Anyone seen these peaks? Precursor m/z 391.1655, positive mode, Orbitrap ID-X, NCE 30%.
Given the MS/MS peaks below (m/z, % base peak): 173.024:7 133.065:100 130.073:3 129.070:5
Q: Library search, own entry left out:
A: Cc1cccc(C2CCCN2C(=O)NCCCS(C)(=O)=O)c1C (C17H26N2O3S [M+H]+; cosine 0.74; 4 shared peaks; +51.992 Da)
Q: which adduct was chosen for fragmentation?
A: [M+H]+
Q: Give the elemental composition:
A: C23H22N2O4
Q: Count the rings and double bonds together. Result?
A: 14
Q: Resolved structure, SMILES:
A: c1(CC)ccc(C(=O)N2CCN(C(=O)c3coc(=O)c4ccccc34)CC2)cc1
